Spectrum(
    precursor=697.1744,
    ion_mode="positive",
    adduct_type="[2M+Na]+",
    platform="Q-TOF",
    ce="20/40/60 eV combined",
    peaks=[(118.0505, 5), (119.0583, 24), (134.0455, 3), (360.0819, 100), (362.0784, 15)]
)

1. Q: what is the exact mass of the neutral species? 337.0919
2. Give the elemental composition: C15H19N3O2S2
3. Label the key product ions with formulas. 119.0583 C5H8N2Na+
4. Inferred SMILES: Cc1nc(S(=O)(=O)N2c3ccccc3SC(C)C2C)cn1C
